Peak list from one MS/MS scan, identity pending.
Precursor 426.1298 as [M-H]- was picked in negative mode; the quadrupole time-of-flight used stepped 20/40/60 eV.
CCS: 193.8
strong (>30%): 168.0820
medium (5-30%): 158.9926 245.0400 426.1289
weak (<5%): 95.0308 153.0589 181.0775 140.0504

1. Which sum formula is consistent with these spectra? C22H22FN3O3S
2. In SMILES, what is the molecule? CN(CC(=O)N1CC=C(c2c[nH]c3ccccc23)CC1)S(=O)(=O)c1ccc(F)cc1
